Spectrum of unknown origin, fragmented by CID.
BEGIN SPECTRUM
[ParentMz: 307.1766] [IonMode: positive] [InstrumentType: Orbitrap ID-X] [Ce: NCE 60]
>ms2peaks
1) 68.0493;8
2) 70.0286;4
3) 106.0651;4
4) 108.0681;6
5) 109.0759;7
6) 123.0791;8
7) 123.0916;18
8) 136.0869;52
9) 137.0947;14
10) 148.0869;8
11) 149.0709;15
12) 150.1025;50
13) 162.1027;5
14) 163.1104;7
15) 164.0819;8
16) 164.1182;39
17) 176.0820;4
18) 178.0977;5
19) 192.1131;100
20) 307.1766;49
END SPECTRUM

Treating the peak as [M+H]+ leaves a neutral of 307.1766 - 1.0073 = 306.1693 Da.
Q: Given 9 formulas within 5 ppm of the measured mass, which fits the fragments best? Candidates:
C15H22N4O3 +0.4 ppm, 100%
C13H24F2N4S +1.1 ppm, 59%
C10H23ClN8O +3.2 ppm, 18%
C9H23N8O2P +3.8 ppm, 90%
Highest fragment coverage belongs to C15H22N4O3, which deviates by +0.4 ppm and has RDBE 7.
The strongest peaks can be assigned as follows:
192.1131 C10H14N3O+, loss of C5H9NO2
164.1182 C9H14N3+, loss of C6H9NO3
150.1025 C8H12N3+, loss of C7H11NO3
136.0869 C7H10N3+, loss of C8H13NO3
123.0916 C7H11N2+, loss of C8H12N2O3
Answer: C15H22N4O3, CCc1cc(N2CCOC(C(=O)N3CCOCC3)C2)ncn1
